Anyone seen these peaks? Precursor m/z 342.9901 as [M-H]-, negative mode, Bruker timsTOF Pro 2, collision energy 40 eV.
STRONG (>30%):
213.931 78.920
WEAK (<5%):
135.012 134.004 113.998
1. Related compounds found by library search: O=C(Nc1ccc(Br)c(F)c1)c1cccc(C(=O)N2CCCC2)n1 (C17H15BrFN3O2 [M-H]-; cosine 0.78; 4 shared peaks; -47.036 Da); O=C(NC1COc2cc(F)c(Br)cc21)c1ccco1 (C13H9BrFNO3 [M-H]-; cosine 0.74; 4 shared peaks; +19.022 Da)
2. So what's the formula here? C13H11BrF2N2O2
3. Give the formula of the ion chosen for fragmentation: C13H10BrF2N2O2-
4. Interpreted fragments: 213.931 C7H2BrFNO-; 135.012 C7H2FNO-; 78.920 Br-
5. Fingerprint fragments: 78.920 = bromide
6. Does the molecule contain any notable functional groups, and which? amide; benzene ring; aryl fluoride; aryl bromide
7. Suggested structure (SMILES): Cc1noc(C)c1CC(=O)Nc1cc(Br)c(F)cc1F
